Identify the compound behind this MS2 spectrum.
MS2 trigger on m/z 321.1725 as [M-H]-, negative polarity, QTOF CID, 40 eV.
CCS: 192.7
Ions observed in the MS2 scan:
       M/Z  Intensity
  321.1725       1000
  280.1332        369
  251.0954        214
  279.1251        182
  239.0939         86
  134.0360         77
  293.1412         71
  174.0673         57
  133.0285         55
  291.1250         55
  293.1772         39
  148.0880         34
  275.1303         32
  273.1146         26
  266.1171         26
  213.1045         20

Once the [M-H]- adduct is accounted for, M = 321.1725 + 1.0073 = 322.1798 Da.
Neutral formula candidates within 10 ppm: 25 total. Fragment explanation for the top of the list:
C11H24ClFN8 +0.4 ppm, 69%
C19H22N4O +1.3 ppm, 81%
C9H20F2N10O +2.5 ppm, 71%
Most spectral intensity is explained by C19H22N4O; it sits at +1.3 ppm with RDBE 11.
Taking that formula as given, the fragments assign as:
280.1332 C16H16N4O-, loss of C3H5
279.1251 C16H15N4O-, loss of C3H6
251.0954 C14H11N4O-, loss of C5H10
239.0939 C13H11N4O-, loss of C6H10
134.0360 C6H4N3O-, loss of C13H17N
Suggested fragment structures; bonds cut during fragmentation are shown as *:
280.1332 *Cc1ncc(NC(=O)c2cccc(N3CCCC3)c2)cn1
279.1251 *Cc1ncc(NC(=O)c2cccc(N3CCCC3)c2)cn1
134.0360 *Cc1ncc(NC(*)=O)cn1
Hence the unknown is O=C(Nc1cnc(CC2CC2)nc1)c1cccc(N2CCCC2)c1, corresponding to C19H22N4O.
